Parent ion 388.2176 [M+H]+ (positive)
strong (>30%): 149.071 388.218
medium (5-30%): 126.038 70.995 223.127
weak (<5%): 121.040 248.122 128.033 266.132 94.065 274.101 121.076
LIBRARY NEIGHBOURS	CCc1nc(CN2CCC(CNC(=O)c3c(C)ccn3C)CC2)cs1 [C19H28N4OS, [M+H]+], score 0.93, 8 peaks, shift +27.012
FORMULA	C20H29N5OS
PRECURSOR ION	C20H30N5OS+
SMILES	C1CCCn2ncc(C(=O)NCC3CCN(Cc4csc(CC)n4)CC3)c21
INSTRUMENT	Bruker timsTOF Pro 2
COLLISION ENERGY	stepped 20/40/60 eV
CCS	197.7
